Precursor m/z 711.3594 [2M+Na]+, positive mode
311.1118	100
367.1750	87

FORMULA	C18H24N4O3
FRAGMENTS	367.1750 C18H24N4NaO3+, 311.1118 C14H16N4NaO3+
NAME	N-(1-tert-butyl-1H-pyrazol-3-yl)-3-[(dimethylcarbamoyl)methoxy]benzamide
SMILES	CN(C)C(=O)COc1cccc(C(=O)Nc2ccn(C(C)(C)C)n2)c1
INSTRUMENT	Bruker timsTOF Pro 2
COLLISION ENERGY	60 eV
CCS	257.1
